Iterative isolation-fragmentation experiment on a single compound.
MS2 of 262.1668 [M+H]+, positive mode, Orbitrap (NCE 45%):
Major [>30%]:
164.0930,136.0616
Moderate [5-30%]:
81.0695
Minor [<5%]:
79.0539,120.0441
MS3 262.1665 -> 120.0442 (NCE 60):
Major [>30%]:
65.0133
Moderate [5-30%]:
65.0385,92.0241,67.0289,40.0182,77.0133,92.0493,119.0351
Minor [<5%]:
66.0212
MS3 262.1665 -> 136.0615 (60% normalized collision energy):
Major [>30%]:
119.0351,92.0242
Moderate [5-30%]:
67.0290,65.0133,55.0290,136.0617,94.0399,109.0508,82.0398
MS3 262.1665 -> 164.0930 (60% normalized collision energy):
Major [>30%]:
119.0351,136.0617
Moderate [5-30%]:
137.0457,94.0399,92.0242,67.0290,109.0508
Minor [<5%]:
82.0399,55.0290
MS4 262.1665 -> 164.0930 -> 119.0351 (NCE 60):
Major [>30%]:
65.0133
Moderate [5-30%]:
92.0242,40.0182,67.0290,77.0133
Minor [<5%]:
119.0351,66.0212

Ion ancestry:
C13H20N5O+ -(C8H14O)-> C5H6N5+
C13H20N5O+ -(C6H10O)-> C7H10N5+ -(C2H7N)-> C5H3N4+
Formula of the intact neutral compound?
C13H19N5O
Annotation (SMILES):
CCn1cnc2c(NC3CCC(O)CC3)ncnc21
